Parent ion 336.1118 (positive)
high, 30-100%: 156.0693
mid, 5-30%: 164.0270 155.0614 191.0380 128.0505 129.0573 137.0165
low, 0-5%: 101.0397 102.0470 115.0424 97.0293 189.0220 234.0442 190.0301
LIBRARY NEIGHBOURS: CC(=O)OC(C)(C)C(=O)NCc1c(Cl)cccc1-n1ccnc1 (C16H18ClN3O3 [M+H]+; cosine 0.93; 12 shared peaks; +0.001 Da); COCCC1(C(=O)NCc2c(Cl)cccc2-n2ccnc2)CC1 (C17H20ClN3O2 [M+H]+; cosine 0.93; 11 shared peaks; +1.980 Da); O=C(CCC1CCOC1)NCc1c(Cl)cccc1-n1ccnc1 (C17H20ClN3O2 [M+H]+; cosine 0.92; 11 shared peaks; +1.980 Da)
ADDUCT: [M+H]+
NEUTRAL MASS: 335.1037
FORMULA: C16H18ClN3O3
FRAGMENTS: 191.0380 C10H8ClN2+; 164.0270 C9H7ClN+; 128.0505 C9H6N+
SMILES: COC1(C(=O)NCc2c(Cl)cccc2-n2ccnc2)CCOC1
INSTRUMENT: Bruker timsTOF Pro 2
COLLISION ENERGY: 60 eV
CCS: 175.7
